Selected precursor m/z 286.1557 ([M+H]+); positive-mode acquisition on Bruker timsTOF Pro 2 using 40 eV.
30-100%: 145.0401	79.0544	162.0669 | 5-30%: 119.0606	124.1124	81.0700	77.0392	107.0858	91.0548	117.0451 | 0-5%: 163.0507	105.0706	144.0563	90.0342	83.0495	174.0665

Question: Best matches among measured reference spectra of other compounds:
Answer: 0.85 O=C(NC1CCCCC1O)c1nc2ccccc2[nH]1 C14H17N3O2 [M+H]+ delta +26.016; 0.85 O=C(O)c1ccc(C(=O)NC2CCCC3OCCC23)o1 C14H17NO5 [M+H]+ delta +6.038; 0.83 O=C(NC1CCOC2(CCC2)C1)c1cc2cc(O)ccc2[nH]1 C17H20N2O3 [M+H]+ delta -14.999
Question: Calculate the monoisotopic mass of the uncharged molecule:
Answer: 285.1477
Question: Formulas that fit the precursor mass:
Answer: C11H22F3N3S (-0.8 ppm), C10H25Cl2N5 (-1.0 ppm), C8H21ClFN7O (+1.4 ppm), C16H19N3O2 (+2.4 ppm), C9H24FN5S2 (+9.5 ppm); 20 CHNOPSFCl formulas within 10 ppm
Question: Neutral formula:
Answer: C16H19N3O2
Question: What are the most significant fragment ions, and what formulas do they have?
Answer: 162.0669 C8H8N3O+, 145.0401 C8H5N2O+, 124.1124 C8H14N+, 119.0606 C7H7N2+, 107.0858 C8H11+, 81.0700 C6H9+, 79.0544 C6H7+, 77.0392 C6H5+
Question: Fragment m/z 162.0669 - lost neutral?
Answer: C8H12O
Question: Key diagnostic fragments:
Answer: 77.0392 = phenyl
Question: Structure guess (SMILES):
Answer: O=C(NC1C2CCC(C2)C1CO)c1nc2ccccc2[nH]1
Question: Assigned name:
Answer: N-[3-(hydroxymethyl)bicyclo[2.2.1]heptan-2-yl]-1H-1,3-benzodiazole-2-carboxamide
